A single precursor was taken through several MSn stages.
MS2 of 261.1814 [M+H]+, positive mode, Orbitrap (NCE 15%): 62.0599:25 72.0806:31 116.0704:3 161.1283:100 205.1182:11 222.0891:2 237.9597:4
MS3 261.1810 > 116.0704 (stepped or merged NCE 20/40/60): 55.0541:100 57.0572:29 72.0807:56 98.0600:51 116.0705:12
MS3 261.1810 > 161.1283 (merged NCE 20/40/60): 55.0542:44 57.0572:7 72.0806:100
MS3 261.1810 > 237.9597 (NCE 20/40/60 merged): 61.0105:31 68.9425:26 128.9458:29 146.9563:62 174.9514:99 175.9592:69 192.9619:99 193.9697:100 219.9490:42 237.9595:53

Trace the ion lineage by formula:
C12H25N2O4+ -(C7H15NO2)-> C5H10NO2+
C12H25N2O4+ -(C5H8O2)-> C7H17N2O2+
Q: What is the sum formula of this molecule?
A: C12H24N2O4
Q: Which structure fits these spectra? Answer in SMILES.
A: CON(C)C(=O)C(NC(=O)OC(C)(C)C)C(C)C
